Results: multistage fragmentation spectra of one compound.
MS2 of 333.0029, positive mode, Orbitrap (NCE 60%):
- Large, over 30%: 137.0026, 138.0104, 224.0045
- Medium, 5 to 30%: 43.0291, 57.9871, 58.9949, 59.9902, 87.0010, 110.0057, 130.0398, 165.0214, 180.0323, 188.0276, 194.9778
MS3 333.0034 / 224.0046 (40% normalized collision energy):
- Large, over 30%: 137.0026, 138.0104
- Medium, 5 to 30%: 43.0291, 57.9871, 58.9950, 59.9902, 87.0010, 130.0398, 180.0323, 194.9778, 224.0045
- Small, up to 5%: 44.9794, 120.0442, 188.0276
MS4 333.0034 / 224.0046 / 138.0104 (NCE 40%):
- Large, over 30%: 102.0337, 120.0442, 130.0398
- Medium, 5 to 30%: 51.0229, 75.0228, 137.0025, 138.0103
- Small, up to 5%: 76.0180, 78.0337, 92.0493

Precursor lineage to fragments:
C14H10ClN4S2+, minus C5H3NS gives C9H7ClN3S+
1. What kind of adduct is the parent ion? [M+H]+
2. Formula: C14H9ClN4S2
3. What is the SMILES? Clc1ccccc1-c1nnc2n1N=C(c1cccs1)CS2
